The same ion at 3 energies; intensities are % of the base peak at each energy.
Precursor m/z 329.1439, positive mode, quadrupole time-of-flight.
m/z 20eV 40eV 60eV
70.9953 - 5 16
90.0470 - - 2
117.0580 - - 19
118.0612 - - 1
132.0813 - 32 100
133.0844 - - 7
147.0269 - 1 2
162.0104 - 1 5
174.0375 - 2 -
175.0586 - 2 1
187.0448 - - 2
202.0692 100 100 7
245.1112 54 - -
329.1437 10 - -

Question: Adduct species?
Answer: [M+H]+
Question: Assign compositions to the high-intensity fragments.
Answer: 245.1112 C14H17N2S+; 202.0692 C12H12NS+
Question: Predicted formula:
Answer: C17H20N4OS
Question: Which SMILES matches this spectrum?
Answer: CCc1ccc(-c2nc(CN(C)Cc3noc(C)n3)cs2)cc1
